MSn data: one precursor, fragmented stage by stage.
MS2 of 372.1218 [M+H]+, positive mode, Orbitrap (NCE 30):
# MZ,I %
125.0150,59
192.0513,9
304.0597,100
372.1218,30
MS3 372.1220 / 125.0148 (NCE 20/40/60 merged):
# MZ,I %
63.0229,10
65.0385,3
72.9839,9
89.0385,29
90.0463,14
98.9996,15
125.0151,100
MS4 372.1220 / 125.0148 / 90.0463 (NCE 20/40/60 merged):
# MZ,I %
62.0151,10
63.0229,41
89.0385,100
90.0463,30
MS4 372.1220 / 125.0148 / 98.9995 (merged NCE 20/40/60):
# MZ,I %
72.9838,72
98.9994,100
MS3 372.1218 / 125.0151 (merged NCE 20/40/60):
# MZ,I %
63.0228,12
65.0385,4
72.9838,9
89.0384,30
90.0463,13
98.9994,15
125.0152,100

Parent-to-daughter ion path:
C18H19ClN5O2+, minus C11H13N5O2 gives C7H6Cl+, minus Cl gives C7H6+
C18H19ClN5O2+, minus C11H13N5O2 gives C7H6Cl+, minus C2H2 gives C5H4Cl+
- MolecularFormula: C18H18ClN5O2
- Can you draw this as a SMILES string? O=c1[nH]c2nc(NCc3ccccc3Cl)ncc2c(=O)n1C1CCCC1
